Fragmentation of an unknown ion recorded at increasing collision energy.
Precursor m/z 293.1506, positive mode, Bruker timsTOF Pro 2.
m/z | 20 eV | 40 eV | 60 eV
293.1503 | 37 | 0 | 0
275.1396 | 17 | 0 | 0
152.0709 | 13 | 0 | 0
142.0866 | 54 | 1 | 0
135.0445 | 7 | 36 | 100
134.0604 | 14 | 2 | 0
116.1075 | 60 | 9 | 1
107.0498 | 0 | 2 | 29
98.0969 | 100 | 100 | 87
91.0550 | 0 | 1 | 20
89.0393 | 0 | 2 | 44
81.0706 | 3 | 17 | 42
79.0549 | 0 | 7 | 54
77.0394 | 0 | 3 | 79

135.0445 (C8H7O2+) becomes the base peak at high energy, while 98.0969 (C6H12N+) holds that role at low energy.
1. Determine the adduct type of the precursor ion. [M+H]+
2. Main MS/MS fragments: 275.1396 C15H19N2O3+; 152.0709 C8H10NO2+; 142.0866 C7H12NO2+; 135.0445 C8H7O2+; 134.0604 C8H8NO+; 116.1075 C6H14NO+; 107.0498 C7H7O+; 98.0969 C6H12N+
3. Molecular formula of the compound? C15H20N2O4
4. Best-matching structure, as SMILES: CC1CC(O)CN(C(=O)NCc2cccc(C(=O)O)c2)C1
